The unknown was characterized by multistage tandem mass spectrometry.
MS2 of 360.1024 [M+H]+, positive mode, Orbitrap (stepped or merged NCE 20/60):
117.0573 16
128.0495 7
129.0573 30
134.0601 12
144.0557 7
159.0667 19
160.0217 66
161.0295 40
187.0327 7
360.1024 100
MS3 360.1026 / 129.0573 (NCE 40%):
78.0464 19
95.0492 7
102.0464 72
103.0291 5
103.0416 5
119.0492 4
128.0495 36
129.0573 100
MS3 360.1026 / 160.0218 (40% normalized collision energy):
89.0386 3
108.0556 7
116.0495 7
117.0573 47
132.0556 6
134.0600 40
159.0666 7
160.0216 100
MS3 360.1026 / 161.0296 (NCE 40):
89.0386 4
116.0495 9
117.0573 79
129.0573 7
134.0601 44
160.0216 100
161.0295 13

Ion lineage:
C18H14N7S+, minus C9H7N6S gives C9H7N+
C18H14N7S+, minus C9H8N6 gives C9H6NS+
C18H14N7S+, minus C9H7N6 gives C9H7NS+
FORMULA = C18H13N7S
CLASS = Thioethers / Aryl thioethers
SMILES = Cn1cc(-c2ccc3nnc(Sc4ccc5ncccc5c4)n3n2)cn1
